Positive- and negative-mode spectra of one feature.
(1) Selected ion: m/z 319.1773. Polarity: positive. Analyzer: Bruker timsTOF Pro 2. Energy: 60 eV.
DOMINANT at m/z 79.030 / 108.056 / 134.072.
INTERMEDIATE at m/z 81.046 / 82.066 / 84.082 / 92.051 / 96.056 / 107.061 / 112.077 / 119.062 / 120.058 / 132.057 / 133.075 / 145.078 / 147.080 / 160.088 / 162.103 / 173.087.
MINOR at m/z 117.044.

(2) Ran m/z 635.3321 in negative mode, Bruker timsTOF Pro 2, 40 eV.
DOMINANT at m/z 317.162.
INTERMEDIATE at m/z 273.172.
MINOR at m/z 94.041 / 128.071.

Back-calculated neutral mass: 318.1700 from 319.1773 as [M+H]+; 318.1697 from 635.3321 as [2M-H]-.
1. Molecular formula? C16H22N4O3
2. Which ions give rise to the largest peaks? from the [2M-H]- precursor, 317.162 C16H21N4O3-; 273.172 C15H21N4O-
3. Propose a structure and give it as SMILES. O=C(C1CCN(c2cnccn2)CC1)N1CCC(C)(C(=O)O)C1
